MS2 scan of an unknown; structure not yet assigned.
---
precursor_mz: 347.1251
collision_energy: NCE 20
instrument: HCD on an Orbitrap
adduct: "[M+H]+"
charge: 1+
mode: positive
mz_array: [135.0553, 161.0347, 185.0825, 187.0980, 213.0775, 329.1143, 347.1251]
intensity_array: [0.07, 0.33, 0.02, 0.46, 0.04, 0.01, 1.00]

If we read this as [M+H]+, the neutral should be 347.1251 - 1.0073 = 346.1178 Da.
Candidates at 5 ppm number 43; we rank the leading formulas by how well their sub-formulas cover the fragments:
C18H14N6O2 0.0 ppm, 100%
C15H15FN6O3 -3.3 ppm, 100%
C10H18N8O4S +1.9 ppm, 98%
Tied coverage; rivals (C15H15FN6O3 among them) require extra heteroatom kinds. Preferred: C18H14N6O2, 0.0 ppm, RDBE 15.
Annotated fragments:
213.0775 C11H9N4O+, loss of C7H6N2O
187.0980 C10H11N4+, loss of C8H4N2O2
161.0347 C8H5N2O2+, loss of C10H10N4
135.0553 C7H7N2O+, loss of C11H8N4O
These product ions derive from O=C(Nc1ccc(Nc2ncccn2)cc1)c1cn[nH]c1-c1ccco1, molecular formula C18H14N6O2.
